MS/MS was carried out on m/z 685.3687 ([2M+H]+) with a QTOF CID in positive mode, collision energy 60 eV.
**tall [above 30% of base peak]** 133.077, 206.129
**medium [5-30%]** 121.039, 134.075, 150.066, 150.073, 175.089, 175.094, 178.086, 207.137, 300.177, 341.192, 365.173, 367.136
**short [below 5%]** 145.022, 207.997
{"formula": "C17H22N6O2", "fragments": "206.129 C11H16N3O+, 150.066 C7H8N3O+, 133.077 C8H9N2+, 121.039 C6H5N2O+", "smiles": "Cc1ccc(C(=O)NCC2CCC(=O)N(C)C2c2cnn(C)c2)nn1"}
